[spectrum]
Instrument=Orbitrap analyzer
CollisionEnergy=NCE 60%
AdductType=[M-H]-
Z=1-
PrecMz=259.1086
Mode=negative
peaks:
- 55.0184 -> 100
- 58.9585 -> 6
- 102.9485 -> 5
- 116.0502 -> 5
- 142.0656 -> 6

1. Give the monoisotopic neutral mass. 260.1161
2. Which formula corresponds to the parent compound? C14H16N2O3
3. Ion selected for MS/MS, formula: C14H15N2O3-
